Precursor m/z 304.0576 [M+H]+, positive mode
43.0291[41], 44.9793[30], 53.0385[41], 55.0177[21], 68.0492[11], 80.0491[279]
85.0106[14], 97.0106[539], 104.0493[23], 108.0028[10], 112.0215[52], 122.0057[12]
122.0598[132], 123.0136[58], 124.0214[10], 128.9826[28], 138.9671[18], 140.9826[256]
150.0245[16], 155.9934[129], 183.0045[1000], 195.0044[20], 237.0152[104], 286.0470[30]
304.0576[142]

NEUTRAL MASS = 303.0500
FORMULA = C14H13N3OS2
SMILES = O=C(CCn1cccc1)Nc1nc(-c2cccs2)cs1
INSTRUMENT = Orbitrap ID-X, MSn scans merged into one pseudo-MS2
COLLISION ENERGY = NCE 15/20/40/60 merged
